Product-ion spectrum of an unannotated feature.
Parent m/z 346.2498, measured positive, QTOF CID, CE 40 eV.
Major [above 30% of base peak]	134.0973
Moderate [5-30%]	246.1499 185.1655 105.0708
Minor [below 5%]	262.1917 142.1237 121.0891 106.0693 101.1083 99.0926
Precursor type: [M+H]+. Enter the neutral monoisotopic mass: 345.2416. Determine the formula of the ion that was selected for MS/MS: C20H32N3O2+. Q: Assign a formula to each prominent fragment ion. 185.1655 C10H21N2O+, 142.1237 C8H16NO+, 134.0973 C9H12N+, 121.0891 C8H11N+, 105.0708 C8H9+. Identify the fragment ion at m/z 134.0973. C9H12N+. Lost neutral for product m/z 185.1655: C10H11NO. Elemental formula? C20H31N3O2. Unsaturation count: 7. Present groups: amide, aniline nitrogen, benzene ring. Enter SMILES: Cc1cccc(C)c1NCC(=O)N1CCCN(C(=O)C(C)(C)C)CC1.
